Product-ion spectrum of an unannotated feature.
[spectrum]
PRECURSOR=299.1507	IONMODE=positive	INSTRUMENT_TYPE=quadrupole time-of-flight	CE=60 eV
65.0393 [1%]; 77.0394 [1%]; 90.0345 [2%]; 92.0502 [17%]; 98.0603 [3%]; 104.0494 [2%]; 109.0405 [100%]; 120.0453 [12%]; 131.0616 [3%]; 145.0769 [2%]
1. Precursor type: [M+H]+
2. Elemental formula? C16H18N4O2
3. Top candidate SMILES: Cc1cc(C(=O)Nc2cccc(C(=O)N3CCCC3)c2)[nH]n1
